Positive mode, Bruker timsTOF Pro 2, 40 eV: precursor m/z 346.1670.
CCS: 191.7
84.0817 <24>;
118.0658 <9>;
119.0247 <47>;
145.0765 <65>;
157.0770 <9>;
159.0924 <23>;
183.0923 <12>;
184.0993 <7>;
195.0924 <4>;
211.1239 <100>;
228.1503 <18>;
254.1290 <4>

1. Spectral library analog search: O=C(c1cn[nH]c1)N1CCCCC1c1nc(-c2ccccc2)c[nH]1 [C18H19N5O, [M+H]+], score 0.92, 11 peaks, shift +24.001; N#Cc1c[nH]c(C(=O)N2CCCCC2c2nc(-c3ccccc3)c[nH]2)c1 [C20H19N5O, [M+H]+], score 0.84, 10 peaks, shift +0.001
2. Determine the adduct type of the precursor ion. [M+H]+
3. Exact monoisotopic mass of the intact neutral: 345.1590
4. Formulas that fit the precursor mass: C20H19N5O (+2.2 ppm), C12H20F5N5O (+2.7 ppm), C15H25FN3O3P (-5.9 ppm), C16H25ClFN3O2 (-6.4 ppm), C13H26ClF2N3O3 (-9.7 ppm); 47 CHNOPSFCl formulas within 10 ppm
5. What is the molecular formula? C20H19N5O
6. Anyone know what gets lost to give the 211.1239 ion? C6H5N3O
7. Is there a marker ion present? 84.0817 = tetrahydropyridinium (piperidine type)
8. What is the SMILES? N#Cc1cc(C(=O)N2CCCCC2c2nc(-c3ccccc3)c[nH]2)c[nH]1
9. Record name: 4-[2-(4-phenyl-1H-imidazol-2-yl)piperidine-1-carbonyl]-1H-pyrrole-2-carbonitrile
